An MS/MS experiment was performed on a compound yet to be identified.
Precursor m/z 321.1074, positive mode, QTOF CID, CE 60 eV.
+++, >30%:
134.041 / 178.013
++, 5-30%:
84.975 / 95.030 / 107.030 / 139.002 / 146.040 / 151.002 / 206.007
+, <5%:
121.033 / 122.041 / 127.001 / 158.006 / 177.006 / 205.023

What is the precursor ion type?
[M+H]+
Monoisotopic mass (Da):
320.0995
Formula, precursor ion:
C16H18FN2O2S+
What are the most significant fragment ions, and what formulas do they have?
206.007 C10H5FNOS+; 178.013 C9H5FNS+; 95.030 C6H4F+
Which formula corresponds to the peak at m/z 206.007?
C10H5FNOS+
The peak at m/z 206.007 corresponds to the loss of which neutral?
C6H13NO
Which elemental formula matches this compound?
C16H17FN2O2S
Note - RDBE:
9
Which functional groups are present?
amide; benzene ring; morpholine; thiazole; aryl fluoride
SMILES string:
CCC1CN(C(=O)c2csc(-c3ccc(F)cc3)n2)CCO1
